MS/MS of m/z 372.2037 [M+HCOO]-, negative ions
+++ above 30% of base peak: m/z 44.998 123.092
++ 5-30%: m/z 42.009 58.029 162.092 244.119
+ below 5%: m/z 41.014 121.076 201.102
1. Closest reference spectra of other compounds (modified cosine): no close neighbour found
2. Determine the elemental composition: C18H25N5O
3. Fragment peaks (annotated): 244.119 C12H14N5O-, 162.092 C10H12NO-, 58.029 C2H4NO-
4. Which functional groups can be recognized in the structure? amide; benzene ring
5. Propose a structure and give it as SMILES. O=C(CCCc1ccccc1)NCc1nnnn1C1CCCCC1
6. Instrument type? Orbitrap ID-X
7. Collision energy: NCE 60
